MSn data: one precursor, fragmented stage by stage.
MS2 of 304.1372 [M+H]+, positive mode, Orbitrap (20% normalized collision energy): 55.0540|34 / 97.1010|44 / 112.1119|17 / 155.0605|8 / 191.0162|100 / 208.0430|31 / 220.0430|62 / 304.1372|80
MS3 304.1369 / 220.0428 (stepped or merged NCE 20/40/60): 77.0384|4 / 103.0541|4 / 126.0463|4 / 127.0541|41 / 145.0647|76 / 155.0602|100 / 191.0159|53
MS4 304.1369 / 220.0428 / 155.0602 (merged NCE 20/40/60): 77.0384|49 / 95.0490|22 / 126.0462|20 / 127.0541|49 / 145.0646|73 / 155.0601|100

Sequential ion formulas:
C17H22NO2S+, minus C6H12 gives C11H10NO2S+
1. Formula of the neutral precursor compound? C17H21NO2S
2. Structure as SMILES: c1cccc2cc(S(=O)(=O)N3CCCCC3CC)ccc12
